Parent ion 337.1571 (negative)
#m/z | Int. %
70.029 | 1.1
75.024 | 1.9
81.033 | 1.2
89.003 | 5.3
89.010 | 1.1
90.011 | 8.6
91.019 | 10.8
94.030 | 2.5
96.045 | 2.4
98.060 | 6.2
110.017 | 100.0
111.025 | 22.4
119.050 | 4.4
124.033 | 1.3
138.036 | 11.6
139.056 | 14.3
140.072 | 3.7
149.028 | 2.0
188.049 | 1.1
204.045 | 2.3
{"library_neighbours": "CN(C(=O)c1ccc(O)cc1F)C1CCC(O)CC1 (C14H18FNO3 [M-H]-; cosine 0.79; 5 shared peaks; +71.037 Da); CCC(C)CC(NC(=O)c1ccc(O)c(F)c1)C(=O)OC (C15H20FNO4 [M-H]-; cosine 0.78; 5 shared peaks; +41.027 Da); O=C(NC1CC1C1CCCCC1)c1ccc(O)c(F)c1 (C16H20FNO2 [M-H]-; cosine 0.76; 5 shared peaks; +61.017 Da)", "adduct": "[M-H]-", "candidate_formulas": "C17H23FN2O4 (+0.6 ppm), C18H19FN6 (-3.4 ppm), C20H22N2O3 (+3.9 ppm); 43 CHNOPSFCl formulas within 10 ppm", "formula": "C17H23FN2O4", "precursor_ion": "C17H22FN2O4-", "smiles": "c1cc(OCC)c(F)cc1CNC(=O)C1(O)CCCN(C(C)=O)C1", "instrument": "Bruker timsTOF Pro 2", "collision_energy": "60 eV", "ccs": "193.9"}
